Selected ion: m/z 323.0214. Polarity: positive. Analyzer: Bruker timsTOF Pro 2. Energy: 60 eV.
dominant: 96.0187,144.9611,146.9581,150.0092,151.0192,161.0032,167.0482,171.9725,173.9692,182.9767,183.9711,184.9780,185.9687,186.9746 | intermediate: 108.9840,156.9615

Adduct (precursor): [M+H]+. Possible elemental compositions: C12H8Cl2N6O (+1.4 ppm), C12H16Cl2N2S2 (+2.9 ppm), C10H9F2N2O6P (-7.8 ppm); 103 CHNOPSFCl formulas within 10 ppm. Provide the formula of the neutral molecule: C12H8Cl2N6O. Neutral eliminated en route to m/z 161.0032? C3H5ClN5O. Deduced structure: C(=O)(Nc1cc(-c2cc(Cl)cc(Cl)c2)[nH]n1)c1c[nH]nn1.
